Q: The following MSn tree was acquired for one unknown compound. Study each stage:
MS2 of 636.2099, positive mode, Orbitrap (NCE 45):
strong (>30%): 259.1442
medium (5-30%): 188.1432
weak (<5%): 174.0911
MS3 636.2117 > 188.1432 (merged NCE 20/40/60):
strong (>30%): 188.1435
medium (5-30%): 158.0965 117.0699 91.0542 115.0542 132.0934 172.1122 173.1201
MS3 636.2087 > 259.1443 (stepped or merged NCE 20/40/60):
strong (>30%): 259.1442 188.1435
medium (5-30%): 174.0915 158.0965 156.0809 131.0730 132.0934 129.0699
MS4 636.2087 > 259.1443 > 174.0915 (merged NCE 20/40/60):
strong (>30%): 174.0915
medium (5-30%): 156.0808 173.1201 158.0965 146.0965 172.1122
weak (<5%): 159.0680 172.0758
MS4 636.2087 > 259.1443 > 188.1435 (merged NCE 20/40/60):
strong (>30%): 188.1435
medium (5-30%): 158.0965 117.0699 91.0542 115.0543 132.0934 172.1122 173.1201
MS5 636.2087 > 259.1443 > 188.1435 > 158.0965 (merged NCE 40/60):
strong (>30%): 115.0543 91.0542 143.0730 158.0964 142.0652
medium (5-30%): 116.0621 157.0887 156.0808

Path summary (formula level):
C29H33F3N5O6S+ -(C16H15F3N4O6S)-> C13H18N+
C29H33F3N5O6S+ -(C14H14F3N3O4S)-> C15H19N2O2+ -(C4H7NO)-> C11H12NO+
C29H33F3N5O6S+ -(C14H14F3N3O4S)-> C15H19N2O2+ -(C2HNO2)-> C13H18N+ -(C2H6)-> C11H12N+
ADDUCT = [M+H]+
FORMULA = C29H32F3N5O6S
SMILES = Cc1cc(N2C(=O)NC(=O)C2(C)C)cc(C)c1CCS(=O)(=O)N1CCC2(CC1)N=C(c1ccc(OC(F)(F)F)cc1)NC2=O
